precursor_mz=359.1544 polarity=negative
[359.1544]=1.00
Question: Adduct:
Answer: [M-H]-
Question: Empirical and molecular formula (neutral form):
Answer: C18H24N4O2S
Question: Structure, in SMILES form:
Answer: OCC1CCCN(C(=O)Nc2nnc(C(C)(C)c3ccccc3)s2)C1
Question: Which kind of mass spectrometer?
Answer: Orbitrap ID-X
Question: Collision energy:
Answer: NCE 20
